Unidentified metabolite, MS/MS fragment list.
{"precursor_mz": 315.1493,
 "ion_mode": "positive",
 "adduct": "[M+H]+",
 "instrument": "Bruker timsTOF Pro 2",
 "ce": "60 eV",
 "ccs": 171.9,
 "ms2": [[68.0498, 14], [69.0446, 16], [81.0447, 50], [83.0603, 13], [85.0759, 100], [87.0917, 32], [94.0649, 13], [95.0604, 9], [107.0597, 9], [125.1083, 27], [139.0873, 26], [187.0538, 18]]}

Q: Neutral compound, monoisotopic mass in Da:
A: 314.1413
Q: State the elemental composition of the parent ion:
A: C13H23N4O3S+
Q: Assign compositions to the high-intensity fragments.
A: 187.0538 C7H11N2O2S+; 125.1083 C7H13N2+; 87.0917 C4H11N2+; 85.0759 C4H9N2+; 81.0447 C4H5N2+
Q: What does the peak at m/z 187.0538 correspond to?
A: C7H11N2O2S+
Q: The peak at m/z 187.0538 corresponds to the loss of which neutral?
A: C6H12N2O
Q: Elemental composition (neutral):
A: C13H22N4O3S
Q: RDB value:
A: 5
Q: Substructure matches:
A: amide, sulfonamide, piperazine, pyrazole
Q: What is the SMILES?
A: CC(=O)N1CCN(S(=O)(=O)c2cn[nH]c2C(C)(C)C)CC1
